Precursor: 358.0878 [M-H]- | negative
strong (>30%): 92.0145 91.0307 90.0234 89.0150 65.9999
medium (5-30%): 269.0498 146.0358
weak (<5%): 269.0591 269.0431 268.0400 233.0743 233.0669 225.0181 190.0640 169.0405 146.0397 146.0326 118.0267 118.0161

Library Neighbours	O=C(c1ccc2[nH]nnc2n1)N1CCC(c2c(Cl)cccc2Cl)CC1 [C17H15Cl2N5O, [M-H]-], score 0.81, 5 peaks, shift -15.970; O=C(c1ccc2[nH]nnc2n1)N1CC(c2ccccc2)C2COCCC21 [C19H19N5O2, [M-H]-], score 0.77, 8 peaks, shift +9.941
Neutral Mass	359.0949
Formula	C17H15ClFN5O
Smiles	c12ccc(C(=O)N3CCC(F)(c4cccc(Cl)c4)CC3)nc1nn[nH]2
Instrument	Bruker timsTOF Pro 2
Collision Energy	60 eV
Ccs	188.0
